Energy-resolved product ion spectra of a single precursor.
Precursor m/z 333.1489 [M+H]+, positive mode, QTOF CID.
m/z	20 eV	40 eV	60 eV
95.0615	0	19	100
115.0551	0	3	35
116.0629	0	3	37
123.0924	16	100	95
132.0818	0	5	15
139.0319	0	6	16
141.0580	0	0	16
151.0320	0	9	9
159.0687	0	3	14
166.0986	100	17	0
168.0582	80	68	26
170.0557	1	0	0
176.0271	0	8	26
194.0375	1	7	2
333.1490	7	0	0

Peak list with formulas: 176.0271 C10H7ClN+; 168.0582 C9H11ClN+; 141.0580 C10H7N+; 139.0319 C8H8Cl+; 132.0818 C9H10N+; 123.0924 C7H11N2+; 116.0629 C9H8+; 115.0551 C9H7+
State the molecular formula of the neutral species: C17H21ClN4O
Structure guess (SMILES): n1[nH]c(C)cc1CC(C)NC(=O)N1CCc2c(Cl)cccc2C1
